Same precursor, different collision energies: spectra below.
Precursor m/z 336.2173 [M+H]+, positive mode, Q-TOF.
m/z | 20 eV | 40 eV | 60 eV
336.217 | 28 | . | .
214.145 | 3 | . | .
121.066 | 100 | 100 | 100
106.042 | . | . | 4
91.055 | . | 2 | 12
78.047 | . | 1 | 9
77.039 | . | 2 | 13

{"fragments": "121.066 C8H9O+, 91.055 C7H7+, 77.039 C6H5+", "formula": "C19H29NO4", "smiles": "C1CCC2C(C1)OCCN2CC(O)COCc1ccc(OC)cc1"}
